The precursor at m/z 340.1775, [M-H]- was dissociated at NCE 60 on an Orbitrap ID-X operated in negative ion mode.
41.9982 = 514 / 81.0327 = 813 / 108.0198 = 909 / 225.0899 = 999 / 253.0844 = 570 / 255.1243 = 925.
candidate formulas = C14H28FNO7 (-0.6 ppm), C18H23N5O2 (-1.2 ppm), C13H26F3N5S (-3.9 ppm), C11H28FN7S2 (+4.7 ppm); 16 CHNOPSFCl formulas within 5 ppm
formula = C18H23N5O2
fragments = 255.1243 C14H15N4O-; 108.0198 C4H2N3O-; 81.0327 C3H3N3-
smiles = CNCc1c(C)cc(C(=O)Nc2cn[nH]c2C(=O)NC2CC2)cc1C
